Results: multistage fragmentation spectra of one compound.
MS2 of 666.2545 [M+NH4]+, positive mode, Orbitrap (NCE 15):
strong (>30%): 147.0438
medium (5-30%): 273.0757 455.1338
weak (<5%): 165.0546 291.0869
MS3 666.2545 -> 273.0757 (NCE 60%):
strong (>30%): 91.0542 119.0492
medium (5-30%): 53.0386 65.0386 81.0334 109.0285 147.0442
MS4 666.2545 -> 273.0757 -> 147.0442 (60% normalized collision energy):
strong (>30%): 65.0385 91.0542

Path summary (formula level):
C35H40NO12+ -(C20H27NO7)-> C15H13O5+ -(C6H6O3)-> C9H7O2+
Molecular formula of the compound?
C35H36O12
What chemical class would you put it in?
Phenylpropanoids and polyketides > Cinnamic acids and derivatives > Hydroxycinnamic acids and derivatives
What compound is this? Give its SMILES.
CC1CC(OC2OC(COC(=O)C=Cc3ccc(O)cc3)C(OC(=O)C=Cc3ccc(O)cc3)C(O)C2O)Cc2cc(O)cc(O)c21
Identify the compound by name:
feroxin B
